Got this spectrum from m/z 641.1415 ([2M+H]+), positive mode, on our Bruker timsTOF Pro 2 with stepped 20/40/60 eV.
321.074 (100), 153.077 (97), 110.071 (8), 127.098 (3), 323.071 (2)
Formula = C10H11F3N6OS
Smiles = Cc1nnc(CNC(=O)Nc2nc(C(F)(F)F)cs2)n1C
